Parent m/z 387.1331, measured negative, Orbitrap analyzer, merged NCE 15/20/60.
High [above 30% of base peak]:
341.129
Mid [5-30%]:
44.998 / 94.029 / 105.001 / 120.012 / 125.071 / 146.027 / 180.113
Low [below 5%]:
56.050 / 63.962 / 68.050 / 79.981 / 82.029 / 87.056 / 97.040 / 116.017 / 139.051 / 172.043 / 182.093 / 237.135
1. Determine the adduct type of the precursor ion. [M+HCOO]-
2. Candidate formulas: C14H22N4O4S (-3.7 ppm), C12H16F2N8O2 (-4.5 ppm), C15H28Cl2O4 (-4.6 ppm); 31 CHNOPSFCl formulas within 5 ppm
3. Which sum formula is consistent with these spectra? C14H22N4O4S
4. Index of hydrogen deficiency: 6
5. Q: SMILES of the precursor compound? Cn1cc(N2CCC(NS(=O)(=O)C3CC3)CC2)c(=O)n(C)c1=O
